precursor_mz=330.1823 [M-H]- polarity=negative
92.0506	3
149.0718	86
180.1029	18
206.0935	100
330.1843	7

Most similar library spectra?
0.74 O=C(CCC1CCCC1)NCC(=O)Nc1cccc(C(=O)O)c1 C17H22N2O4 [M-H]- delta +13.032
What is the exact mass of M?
331.1896
Formulas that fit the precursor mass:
C18H25N3O3 (0.0 ppm), C9H27FN7O3P (-0.4 ppm), C10H27ClFN7O2 (-0.9 ppm), C13H28F3N3OS (-2.8 ppm), C15H26FN3O4 (-3.5 ppm); 13 CHNOPSFCl formulas within 5 ppm
Give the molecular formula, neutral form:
C18H25N3O3
Major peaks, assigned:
206.0935 C10H12N3O2-; 180.1029 C10H14NO2-; 149.0718 C8H9N2O-
What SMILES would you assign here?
CNC(=O)c1ccc(NC(=O)CNC(=O)CCC2CCCC2)cc1
Instrument:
Orbitrap ID-X
CE:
30% (normalized)
